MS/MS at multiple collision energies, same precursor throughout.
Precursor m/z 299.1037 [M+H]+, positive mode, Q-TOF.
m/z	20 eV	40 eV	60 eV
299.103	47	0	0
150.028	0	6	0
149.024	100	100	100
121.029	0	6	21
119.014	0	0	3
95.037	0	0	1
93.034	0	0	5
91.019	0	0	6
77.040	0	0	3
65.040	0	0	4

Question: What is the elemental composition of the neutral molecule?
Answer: C16H14N2O4
Question: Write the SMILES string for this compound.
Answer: CC1CN(C(=O)c2cccc3c2OCO3)c2cccnc2O1
